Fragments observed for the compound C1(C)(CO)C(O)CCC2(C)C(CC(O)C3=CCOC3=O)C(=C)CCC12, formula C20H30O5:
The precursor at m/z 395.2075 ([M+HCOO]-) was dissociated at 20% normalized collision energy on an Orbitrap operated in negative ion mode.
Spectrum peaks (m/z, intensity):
mz         I          annotation
44.998     80         CHO2-
83.014     3          C4H3O2-
331.189    65
349.200    100
